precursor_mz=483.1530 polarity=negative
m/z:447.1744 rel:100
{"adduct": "[M+Cl]-", "formula": "C21H23F3N6O2", "fragments": "447.1744 C21H22F3N6O2-", "class": "Organoheterocyclic compounds > Imidazopyrimidines > Purines and purine derivatives", "smiles": "OC1CCC(Nc2ncc3nc(Nc4c(F)cc(F)cc4F)n(C4CCOC4)c3n2)CC1", "name": "Tanzisertib", "instrument": "Orbitrap ID-X", "collision_energy": "NCE 20%"}
